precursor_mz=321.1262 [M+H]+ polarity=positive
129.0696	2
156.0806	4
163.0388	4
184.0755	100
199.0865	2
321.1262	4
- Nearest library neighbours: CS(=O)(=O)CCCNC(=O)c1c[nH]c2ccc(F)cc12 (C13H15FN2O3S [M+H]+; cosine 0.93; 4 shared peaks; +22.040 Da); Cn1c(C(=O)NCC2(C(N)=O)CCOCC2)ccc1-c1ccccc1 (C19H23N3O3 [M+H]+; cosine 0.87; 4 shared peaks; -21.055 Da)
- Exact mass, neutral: 320.1195
- Determine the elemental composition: C16H20N2O3S
- What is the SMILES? c1ccccc1Oc1ncccc1CN(C)S(=O)(=O)CCC
- Library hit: N-METHYL-N-[(2-PHENOXYPYRIDIN-3-YL)METHYL]PROPANE-1-SULFONAMIDE
- Instrument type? Orbitrap ID-X
- Energy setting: NCE 30%
